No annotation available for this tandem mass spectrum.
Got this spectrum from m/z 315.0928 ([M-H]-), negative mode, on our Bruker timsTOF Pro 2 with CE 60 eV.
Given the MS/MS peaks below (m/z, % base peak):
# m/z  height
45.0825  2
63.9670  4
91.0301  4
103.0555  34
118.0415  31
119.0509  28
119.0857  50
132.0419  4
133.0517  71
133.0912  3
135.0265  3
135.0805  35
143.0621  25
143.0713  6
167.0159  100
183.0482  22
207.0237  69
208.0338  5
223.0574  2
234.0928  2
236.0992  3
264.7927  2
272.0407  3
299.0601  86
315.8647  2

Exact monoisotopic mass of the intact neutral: 316.0994. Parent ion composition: C15H15N4O2S-. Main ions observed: 299.0601 C14H11N4O2S-; 167.0159 C8H7O2S-; 133.0517 C6H5N4-; 119.0857 C9H11-; 103.0555 C8H7-. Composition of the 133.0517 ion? C6H5N4-. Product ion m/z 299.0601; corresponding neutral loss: CH4. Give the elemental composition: C15H16N4O2S. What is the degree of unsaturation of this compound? 10. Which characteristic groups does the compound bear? aniline nitrogen; sulfonamide; benzene ring; pyridine. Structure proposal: CC(C)c1cccc(S(=O)(=O)Nc2nc3ccccn3n2)c1.
